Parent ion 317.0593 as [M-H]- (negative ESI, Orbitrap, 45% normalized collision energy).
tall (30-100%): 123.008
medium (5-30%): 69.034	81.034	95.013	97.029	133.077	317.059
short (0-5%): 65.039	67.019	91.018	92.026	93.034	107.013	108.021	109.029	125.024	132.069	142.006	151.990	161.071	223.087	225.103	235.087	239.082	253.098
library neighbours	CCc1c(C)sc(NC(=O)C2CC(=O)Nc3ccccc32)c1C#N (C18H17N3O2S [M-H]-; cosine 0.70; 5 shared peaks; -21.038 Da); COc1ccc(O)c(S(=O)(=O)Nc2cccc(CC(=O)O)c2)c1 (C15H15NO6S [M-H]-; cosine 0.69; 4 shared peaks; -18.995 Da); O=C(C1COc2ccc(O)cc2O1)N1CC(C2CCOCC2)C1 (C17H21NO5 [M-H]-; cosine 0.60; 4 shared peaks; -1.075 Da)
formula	C15H14N2O4S
fragments	133.077 C8H9N2-; 107.013 C6H3O2-; 81.034 C5H5O-
smiles	O=S(=O)(Nc1cnc2c(c1)CCC2)c1cccc2c1OCO2
